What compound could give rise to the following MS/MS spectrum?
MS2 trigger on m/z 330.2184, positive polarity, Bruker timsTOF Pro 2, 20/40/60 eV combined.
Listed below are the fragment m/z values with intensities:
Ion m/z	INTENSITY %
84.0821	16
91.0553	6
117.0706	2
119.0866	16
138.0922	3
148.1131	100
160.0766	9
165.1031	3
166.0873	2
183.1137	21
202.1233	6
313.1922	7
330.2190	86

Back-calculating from [M+H]+, 330.2184 - 1.0073 yields a neutral mass of 329.2111 Da.
Exam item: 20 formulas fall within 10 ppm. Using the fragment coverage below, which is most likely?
C16H28FN3O3 -1.1 ppm, 76%
C19H27N3O2 +2.4 ppm, 89%
C14H28ClN7 +5.0 ppm, 82%
C12H24FN9O +7.1 ppm, 72%
C16H31N3O2S -7.8 ppm, 76%
A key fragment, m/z 138.0922, matches C8H12NO+ derived from C19H27N3O2 and has no counterpart in C14H28ClN7.
Best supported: C19H27N3O2, mass error +2.4 ppm, RDBE 8.
Breaking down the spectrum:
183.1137 C9H15N2O2+, loss of C10H13N
160.0766 C10H10NO+, loss of C9H18N2O
148.1131 C10H14N+, loss of C9H14N2O2
119.0866 C9H11+, loss of C10H17N3O2
84.0821 C5H10N+, loss of C14H18N2O2; tetrahydropyridinium (piperidine type)
Which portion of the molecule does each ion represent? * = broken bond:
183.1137 *C(=O)CC(*)C(=O)N1CCCC(N)C1
160.0766 *C(=O)N(*)c1c(C)cc(C)cc1C
148.1131 *CN(*)c1c(C)cc(C)cc1C
119.0866 *c1c(C)cc(C)cc1C
Solution: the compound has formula C19H27N3O2 and SMILES Cc1cc(C)c(N2CC(C(=O)N3CCCC(N)C3)CC2=O)c(C)c1.
